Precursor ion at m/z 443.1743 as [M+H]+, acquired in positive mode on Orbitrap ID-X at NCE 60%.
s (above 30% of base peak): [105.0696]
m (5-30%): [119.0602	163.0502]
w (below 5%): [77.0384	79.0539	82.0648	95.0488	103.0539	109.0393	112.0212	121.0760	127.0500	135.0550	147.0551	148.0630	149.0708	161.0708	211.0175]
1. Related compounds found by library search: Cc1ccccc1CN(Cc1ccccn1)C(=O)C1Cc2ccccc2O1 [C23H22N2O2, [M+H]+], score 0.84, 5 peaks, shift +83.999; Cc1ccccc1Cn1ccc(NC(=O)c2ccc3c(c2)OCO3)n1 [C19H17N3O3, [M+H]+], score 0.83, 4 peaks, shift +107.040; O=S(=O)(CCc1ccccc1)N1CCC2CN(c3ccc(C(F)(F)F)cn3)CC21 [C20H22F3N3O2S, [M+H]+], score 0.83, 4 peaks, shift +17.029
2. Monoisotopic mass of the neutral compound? 442.1675
3. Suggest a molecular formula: C22H26N4O4S
4. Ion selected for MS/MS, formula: C22H27N4O4S+
5. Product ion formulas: 119.0602 C7H7N2+, 105.0696 C8H9+, 82.0648 C5H8N+, 79.0539 C6H7+
6. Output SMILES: Cc1cccc(CNC(=O)C2CCN(S(=O)(=O)c3ccc(-c4cc(C)[nH]n4)o3)CC2)c1
7. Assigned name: 1-{[5-(3-METHYL-1H-PYRAZOL-5-YL)FURAN-2-YL]SULFONYL}-N-[(3-METHYLPHENYL)METHYL]PIPERIDINE-4-CARBOXAMIDE
